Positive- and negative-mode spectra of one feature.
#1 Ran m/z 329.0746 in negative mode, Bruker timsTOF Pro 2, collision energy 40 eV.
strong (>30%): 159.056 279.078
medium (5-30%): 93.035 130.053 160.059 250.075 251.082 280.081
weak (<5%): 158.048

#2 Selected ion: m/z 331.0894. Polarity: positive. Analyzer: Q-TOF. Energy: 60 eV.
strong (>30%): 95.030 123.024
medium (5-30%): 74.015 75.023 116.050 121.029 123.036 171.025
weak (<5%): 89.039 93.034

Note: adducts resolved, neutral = 330.0819 from 329.0746 as [M-H]-; 330.0821 from 331.0894 as [M+H]+.
Molecular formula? C17H12F2N2O3
Identify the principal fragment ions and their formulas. from the [M+H]+ precursor, 171.025 C8H5F2O2+, 123.024 C7H4FO+, 121.029 C7H5O2+, 95.030 C6H4F+, 75.023 C6H3+
Give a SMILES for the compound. O=C(Nc1ccc(-c2cnco2)cc1)c1ccccc1OC(F)F
